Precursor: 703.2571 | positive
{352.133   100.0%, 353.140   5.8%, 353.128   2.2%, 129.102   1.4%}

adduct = [2M+H]+
formula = C16H21N3O4S
precursor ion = C32H43N6O8S2+
fragments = 352.133 C16H22N3O4S+
groups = lactam; sulfone; urea; benzene ring
smiles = CN1CCCC(NC(=O)NCC2CS(=O)(=O)c3ccccc32)C1=O
instrument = Bruker timsTOF Pro 2
collision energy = 20 eV
ccs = 241.7
